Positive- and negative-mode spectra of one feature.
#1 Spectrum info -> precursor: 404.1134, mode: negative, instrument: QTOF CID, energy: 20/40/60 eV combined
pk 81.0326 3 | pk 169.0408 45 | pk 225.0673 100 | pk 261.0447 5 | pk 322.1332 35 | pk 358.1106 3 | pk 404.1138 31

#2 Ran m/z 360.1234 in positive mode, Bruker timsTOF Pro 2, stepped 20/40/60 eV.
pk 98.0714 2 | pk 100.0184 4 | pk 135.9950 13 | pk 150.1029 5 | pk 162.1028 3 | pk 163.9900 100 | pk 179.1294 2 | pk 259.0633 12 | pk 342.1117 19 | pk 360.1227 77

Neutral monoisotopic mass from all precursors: 359.1152 from 404.1134 as [M+HCOO]-; 359.1161 from 360.1234 as [M+H]+.
Elemental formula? C17H18ClN5O2. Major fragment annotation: from the [M+H]+ precursor, 342.1117 C17H17ClN5O+; 259.0633 C14H12ClN2O+; 163.9900 C8H3ClNO+; 150.1029 C8H12N3+; 135.9950 C7H3ClN+. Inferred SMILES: C(c1nncn1C)C1(O)CCCN(C(=O)c2cc(C#N)ccc2Cl)C1.
